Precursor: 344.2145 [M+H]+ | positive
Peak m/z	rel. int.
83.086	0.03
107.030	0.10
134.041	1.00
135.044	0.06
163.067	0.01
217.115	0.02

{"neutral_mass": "343.2060", "candidate_formulas": "C10H27F2N9S (-1.7 ppm), C20H26FN3O (+3.6 ppm), C23H25N3 (+6.9 ppm), C15H29N5O2S (+8.8 ppm), C14H31F2N3O2S (-9.6 ppm); 25 CHNOPSFCl formulas within 10 ppm", "formula": "C20H26FN3O", "rdbe": "9", "smiles": "N#Cc1cc(F)ccc1CN1CCC(NC(=O)CC2CCCC2)CC1", "name": "N-{1-[(2-cyano-4-fluorophenyl)methyl]piperidin-4-yl}-2-cyclopentylacetamide", "instrument": "Bruker timsTOF Pro 2", "collision_energy": "60 eV"}
